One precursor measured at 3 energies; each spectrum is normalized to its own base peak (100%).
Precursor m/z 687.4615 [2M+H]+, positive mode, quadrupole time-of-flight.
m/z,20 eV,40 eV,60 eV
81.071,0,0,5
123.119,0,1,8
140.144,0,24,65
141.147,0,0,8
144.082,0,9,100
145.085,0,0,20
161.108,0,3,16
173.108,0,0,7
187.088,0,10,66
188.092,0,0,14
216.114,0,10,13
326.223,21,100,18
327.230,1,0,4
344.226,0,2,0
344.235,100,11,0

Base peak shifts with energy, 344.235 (C20H30N3O2+) first, then 144.082 (C10H10N+) at the top of the ramp.
- Elemental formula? C20H29N3O2
- Best-matching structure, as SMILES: CC(O)(CNC(=O)NCCc1c[nH]c2ccccc12)C1CCCCC1
